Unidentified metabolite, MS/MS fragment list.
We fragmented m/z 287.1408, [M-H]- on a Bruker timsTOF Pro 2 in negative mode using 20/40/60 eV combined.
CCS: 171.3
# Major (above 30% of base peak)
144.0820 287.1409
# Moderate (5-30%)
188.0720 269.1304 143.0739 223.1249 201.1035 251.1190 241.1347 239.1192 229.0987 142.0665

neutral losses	H2O (water) to 269.1304
formula	C16H20N2O3
smiles	C1(O)CC(CO)N(C(=O)c2cc3c(C)c(C)ccc3[nH]2)C1
